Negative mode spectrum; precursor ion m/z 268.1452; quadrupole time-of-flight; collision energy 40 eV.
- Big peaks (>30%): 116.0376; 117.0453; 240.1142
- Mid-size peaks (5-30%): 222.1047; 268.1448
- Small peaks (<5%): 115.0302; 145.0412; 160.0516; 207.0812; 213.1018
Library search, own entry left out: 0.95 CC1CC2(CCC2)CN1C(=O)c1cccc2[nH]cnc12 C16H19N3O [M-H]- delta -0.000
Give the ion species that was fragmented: [M-H-H2O]-
What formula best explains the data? C16H21N3O2
Annotated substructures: carboxylic acid, piperidine, pyrimidine
SMILES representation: O=C(O)C1CCCN(c2cc(C3CC3)nc(C3CC3)n2)C1
